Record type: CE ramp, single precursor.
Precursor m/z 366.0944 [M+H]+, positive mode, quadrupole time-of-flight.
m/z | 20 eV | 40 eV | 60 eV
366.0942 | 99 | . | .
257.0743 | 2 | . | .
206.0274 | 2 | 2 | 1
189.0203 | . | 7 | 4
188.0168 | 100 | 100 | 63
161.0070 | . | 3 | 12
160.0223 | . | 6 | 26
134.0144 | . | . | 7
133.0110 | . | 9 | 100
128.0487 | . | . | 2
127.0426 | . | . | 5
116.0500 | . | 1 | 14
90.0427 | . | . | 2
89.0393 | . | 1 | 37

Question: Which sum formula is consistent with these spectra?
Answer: C16H19N3O3S2
Question: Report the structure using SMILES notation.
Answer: CCNS(=O)(=O)C1CCN(C(=O)c2ncsc2-c2ccccc2)C1
